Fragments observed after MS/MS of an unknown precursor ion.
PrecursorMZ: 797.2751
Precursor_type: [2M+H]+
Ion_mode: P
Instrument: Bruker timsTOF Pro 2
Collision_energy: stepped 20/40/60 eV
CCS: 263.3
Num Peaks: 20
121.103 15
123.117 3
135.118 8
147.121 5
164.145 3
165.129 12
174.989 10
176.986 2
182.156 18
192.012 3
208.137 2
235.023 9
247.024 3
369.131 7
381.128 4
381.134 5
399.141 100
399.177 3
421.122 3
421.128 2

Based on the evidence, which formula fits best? C18H26N2O4S2. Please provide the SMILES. CS(=O)(=O)c1ccc(CNC(=O)N2CC3(CCC3)C2C2CCOCC2)s1.
